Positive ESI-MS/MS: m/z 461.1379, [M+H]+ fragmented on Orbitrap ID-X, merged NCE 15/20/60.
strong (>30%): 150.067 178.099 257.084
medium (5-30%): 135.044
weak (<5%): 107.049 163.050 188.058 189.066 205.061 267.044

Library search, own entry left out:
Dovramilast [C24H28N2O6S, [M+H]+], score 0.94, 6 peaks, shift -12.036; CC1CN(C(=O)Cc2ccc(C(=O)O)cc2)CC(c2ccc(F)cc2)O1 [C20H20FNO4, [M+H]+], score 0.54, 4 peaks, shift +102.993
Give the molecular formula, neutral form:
C22H24N2O7S
Parent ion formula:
C22H25N2O7S+
What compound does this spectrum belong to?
Apremilast
Predicted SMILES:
CCOc1cc(C(CS(C)(=O)=O)N2C(=O)c3cccc(NC(C)=O)c3C2=O)ccc1OC
